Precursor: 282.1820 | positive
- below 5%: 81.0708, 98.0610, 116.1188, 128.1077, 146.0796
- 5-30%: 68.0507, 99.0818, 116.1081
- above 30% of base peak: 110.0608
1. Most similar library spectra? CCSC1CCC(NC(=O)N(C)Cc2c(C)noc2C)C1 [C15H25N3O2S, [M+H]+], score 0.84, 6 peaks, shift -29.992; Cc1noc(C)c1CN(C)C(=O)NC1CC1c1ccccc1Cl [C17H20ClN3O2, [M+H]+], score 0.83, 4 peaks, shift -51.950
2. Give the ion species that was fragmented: [M+H]+
3. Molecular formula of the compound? C14H23N3O3
4. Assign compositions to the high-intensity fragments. 116.1081 C6H14NO+; 110.0608 C6H8NO+; 99.0818 C6H11O+; 98.0610 C5H8NO+; 81.0708 C6H9+; 68.0507 C4H6N+
5. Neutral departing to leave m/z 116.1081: C8H10N2O2
6. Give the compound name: 3-[(3,5-dimethyl-1,2-oxazol-4-yl)methyl]-3-methyl-1-[1-(oxolan-2-yl)ethyl]urea
7. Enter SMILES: Cc1noc(C)c1CN(C)C(=O)NC(C)C1CCCO1
8. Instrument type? Bruker timsTOF Pro 2
9. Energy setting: 40 eV
10. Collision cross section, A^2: 163.2
